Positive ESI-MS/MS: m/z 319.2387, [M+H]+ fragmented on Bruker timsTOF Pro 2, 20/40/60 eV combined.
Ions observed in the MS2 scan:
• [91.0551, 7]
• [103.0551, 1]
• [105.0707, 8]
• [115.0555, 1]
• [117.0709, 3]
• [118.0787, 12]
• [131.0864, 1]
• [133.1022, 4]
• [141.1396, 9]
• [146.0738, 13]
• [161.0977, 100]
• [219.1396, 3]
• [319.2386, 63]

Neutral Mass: 318.2307
Precursor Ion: C19H31N2O2+
Fragments: 161.0977 C11H13O+; 146.0738 C10H10O+; 141.1396 C8H17N2+; 133.1022 C10H13+; 118.0787 C9H10+
Formula: C19H30N2O2
Rdbe: 6
Groups: amide, alcohol, tertiary amine, benzene ring, piperazine
Smiles: CC(O)CN1CCN(C(=O)c2ccc(C(C)(C)C)cc2)C(C)C1
Name: 1-[4-(4-tert-butylbenzoyl)-3-methylpiperazin-1-yl]propan-2-ol
